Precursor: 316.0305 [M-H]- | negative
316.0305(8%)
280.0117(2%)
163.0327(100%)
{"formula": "C15H12ClN3OS", "smiles": "c1cc(C)c2nc(NC(=O)Nc3ccc(Cl)cc3)sc2c1", "name": "N-(4-chlorophenyl)-N'-(4-methyl-1,3-benzothiazol-2-yl)urea", "instrument": "Orbitrap ID-X", "collision_energy": "NCE 15%"}
